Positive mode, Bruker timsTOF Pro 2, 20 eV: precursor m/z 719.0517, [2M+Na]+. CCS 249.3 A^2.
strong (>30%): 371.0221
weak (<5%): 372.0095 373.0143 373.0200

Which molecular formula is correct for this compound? C12H11F3N4OS2
